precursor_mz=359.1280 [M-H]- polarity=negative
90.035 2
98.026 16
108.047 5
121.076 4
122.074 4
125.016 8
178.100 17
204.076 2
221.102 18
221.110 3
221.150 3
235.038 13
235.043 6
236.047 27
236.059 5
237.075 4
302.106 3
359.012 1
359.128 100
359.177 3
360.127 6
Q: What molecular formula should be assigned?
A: C18H21ClN4O2
Q: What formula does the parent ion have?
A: C18H20ClN4O2-
Q: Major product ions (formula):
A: 221.102 C10H13N4O2-; 125.016 C7H6Cl-; 121.076 C7H9N2-; 108.047 C6H6NO-; 98.026 C4H4NO2-
Q: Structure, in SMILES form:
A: CN1C(=O)CC(C(=O)NCCc2cccc(Cl)c2)C1c1cnn(C)c1
Q: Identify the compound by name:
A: N-[2-(3-chlorophenyl)ethyl]-1-methyl-2-(1-methyl-1H-pyrazol-4-yl)-5-oxopyrrolidine-3-carboxamide
Q: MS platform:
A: Bruker timsTOF Pro 2
Q: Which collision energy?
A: 20/40 eV combined
Q: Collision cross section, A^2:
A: 185.8
